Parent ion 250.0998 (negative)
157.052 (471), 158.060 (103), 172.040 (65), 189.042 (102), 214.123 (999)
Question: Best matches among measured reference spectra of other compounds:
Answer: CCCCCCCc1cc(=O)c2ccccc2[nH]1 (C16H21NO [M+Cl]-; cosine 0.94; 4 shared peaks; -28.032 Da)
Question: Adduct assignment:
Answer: [M+Cl]-
Question: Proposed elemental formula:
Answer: C14H17NO
Question: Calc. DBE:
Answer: 7
Question: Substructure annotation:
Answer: benzene ring; pyridine
Question: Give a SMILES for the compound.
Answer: CCCCCc1cc(=O)c2ccccc2[nH]1
Question: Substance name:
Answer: 2-Pentyl-1H-quinolin-4-one
Question: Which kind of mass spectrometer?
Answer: Orbitrap ID-X
Question: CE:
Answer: NCE 60
